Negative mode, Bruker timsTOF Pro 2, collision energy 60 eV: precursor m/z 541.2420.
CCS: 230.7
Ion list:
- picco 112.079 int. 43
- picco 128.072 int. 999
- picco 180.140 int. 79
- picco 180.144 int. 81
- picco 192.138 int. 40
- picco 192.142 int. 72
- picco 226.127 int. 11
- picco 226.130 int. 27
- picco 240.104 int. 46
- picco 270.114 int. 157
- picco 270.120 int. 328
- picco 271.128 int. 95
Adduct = [2M-H]-
Neutral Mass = 271.1242
Formula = C13H21NO3S
Precursor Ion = C26H41N2O6S2-
Fragments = 192.138 C12H18NO-, 180.140 C11H18NO-, 128.072 C6H10NO2-
Smiles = CC1(C(=O)O)CCN(C(=O)CC2CCSCC2)C1
